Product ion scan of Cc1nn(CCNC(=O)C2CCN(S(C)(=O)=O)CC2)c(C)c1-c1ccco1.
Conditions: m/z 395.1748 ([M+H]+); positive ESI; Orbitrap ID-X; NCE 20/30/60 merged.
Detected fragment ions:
                 M/Z relative abundance %
            395.1745                   58
            233.0955                  100
            189.0690                   10
            163.0865                    6
            162.0581                    5
            154.1099                    5
            153.1020                    4
            112.0755                   11
            110.0836                    6
            109.0758                   14
             84.0805                    5
             83.0727                    6
